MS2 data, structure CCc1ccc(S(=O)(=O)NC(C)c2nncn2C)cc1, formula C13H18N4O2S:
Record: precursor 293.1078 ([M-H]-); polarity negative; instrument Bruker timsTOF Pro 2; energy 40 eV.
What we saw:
Big peaks [> 30 %]: 169.033 [C8H9O2S-],210.060 [C10H12NO2S-]
Mid-size peaks [5–30 %]: 63.963 [O2S-],105.072 [C8H9-],146.096
Small peaks [≤ 5 %]: 121.067,146.060,177.025
Collision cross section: 169.3
